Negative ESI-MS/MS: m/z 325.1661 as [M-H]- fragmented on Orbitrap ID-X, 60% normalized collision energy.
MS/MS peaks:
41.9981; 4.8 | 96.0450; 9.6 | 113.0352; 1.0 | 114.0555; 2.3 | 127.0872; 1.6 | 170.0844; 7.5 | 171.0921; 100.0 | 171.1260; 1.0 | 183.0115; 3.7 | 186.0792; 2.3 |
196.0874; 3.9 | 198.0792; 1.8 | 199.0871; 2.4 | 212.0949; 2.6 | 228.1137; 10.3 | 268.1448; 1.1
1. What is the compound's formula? C18H22N4O2
2. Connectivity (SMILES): Cc1cccc(-c2nc(C(=O)N3CC(=O)N(C)C(C)C3)c(C)[nH]2)c1
